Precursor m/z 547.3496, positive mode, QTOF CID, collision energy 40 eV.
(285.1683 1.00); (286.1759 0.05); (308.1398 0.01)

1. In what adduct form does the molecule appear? [2M+Na]+
2. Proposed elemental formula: C14H22N4O
3. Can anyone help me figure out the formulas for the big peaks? 285.1683 C14H22N4NaO+
